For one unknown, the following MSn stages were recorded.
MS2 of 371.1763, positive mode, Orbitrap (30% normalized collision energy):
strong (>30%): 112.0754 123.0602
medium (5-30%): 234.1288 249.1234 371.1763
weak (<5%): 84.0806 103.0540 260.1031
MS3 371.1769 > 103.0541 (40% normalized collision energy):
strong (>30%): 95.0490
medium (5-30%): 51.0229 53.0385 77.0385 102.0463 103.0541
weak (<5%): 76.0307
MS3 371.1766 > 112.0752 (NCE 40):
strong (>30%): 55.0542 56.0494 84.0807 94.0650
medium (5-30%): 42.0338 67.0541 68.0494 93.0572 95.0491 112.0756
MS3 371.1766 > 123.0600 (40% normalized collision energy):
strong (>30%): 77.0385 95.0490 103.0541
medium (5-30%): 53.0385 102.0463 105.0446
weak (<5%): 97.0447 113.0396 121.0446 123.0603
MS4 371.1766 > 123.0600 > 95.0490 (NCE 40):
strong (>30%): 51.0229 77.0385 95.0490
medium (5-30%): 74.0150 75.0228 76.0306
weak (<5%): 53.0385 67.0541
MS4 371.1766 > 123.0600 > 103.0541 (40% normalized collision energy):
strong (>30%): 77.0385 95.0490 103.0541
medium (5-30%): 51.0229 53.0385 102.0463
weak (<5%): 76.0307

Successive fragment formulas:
C21H24FN2O3+ -(C13H17FN2O3)-> C8H7+
C21H24FN2O3+ -(C15H14FNO2)-> C6H10NO+
C21H24FN2O3+ -(C13H16N2O3)-> C8H8F+ -(FH)-> C8H7+
ADDUCT	[M+H]+
FORMULA	C21H23FN2O3
SMILES	CC(c1ccccc1F)N1CCC(C(=O)Nc2ccc3c(c2)OCO3)CC1
